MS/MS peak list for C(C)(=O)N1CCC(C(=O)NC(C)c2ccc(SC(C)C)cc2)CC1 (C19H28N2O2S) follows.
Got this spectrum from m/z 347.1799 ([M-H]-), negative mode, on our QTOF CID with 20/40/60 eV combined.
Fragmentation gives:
+++, above 30% of base peak: 134.007, 247.091, 289.102, 305.170, 347.181. ++, 5-30%: 150.038, 153.103. +, below 5%: 126.092, 136.025.
